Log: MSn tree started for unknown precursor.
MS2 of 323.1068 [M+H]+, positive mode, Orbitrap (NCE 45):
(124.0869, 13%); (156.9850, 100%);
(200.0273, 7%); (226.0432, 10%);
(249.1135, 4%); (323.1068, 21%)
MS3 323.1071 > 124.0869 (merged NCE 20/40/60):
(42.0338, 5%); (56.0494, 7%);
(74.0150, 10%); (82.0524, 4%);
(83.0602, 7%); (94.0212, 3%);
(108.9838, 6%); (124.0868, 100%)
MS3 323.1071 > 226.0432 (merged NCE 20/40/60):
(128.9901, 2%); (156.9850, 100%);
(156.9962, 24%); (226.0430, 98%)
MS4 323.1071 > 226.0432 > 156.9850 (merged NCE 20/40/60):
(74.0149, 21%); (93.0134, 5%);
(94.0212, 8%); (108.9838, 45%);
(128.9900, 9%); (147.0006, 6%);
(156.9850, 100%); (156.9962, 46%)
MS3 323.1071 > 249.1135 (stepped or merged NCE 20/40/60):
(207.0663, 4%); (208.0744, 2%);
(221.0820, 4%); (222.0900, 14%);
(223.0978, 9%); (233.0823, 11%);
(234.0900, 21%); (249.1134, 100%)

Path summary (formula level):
C15H17ClFN4O+ -(C9H7ClFNO)-> C6H10N3+
C15H17ClFN4O+ -(C4H7N3)-> C11H10ClFNO+ -(C4H7N)-> C7H3ClFO+
C15H17ClFN4O+ -(ClFH4O)-> C15H13N4+
Q: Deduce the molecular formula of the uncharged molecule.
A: C15H16ClFN4O
Q: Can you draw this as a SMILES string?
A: Cn1ccnc1N1CCN(C(=O)c2c(F)cccc2Cl)CC1
